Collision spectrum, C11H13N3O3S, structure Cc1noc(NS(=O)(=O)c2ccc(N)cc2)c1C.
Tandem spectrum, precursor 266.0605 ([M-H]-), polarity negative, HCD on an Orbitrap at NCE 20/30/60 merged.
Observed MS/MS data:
{{266.0590, 1000} = C11H12N3O3S-;{171.0223, 969} = C6H7N2O2S-;{239.0484, 472} = C10H11N2O3S-;{156.0115, 307} = C6H6NO2S-;{63.9618, 242} = O2S-;{79.9805, 121} = H2NO2S-;{41.9980, 119};{78.9727, 78} = HNO2S-;{92.0499, 67} = C6H6N-;{108.0448, 47};{107.0370, 41};{155.0037, 34} = C6H5NO2S-}
